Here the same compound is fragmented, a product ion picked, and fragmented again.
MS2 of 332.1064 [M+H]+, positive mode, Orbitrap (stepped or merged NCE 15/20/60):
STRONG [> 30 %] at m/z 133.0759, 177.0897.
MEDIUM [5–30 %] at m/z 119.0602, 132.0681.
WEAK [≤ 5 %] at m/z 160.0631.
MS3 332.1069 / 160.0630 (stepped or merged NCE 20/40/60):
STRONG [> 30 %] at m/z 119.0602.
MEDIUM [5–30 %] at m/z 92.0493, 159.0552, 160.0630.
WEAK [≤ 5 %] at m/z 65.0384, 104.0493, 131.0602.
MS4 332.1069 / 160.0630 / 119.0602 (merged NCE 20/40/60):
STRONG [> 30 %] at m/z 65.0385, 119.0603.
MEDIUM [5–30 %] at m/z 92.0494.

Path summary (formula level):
C16H18N3O3S+, minus C7H10NO2S gives C9H8N2O+, minus C2HO gives C7H7N2+
Which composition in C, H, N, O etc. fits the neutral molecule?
C16H17N3O3S
Resolved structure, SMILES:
Cc1ccc(S(=O)(=O)N2c3ccccc3NCC2C(N)=O)cc1
